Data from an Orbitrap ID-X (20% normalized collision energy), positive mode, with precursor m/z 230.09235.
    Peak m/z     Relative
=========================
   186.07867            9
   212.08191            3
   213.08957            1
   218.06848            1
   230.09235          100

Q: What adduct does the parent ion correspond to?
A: [M+H]+
Q: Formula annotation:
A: C12H11N3O2
Q: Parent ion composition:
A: C12H12N3O2+
Q: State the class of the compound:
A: Pyridines and derivatives
Q: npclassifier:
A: Alkaloids; Nicotinic acid alkaloids
Q: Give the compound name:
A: (E)-4-Methoxy(2,2'-bipyridine)-6-carboxaldehyde oxime
Q: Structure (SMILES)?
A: c1(-c2ccccn2)cc(OC)cc(C=NO)n1
Q: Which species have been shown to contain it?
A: Actinoalloteichus cyanogriseus
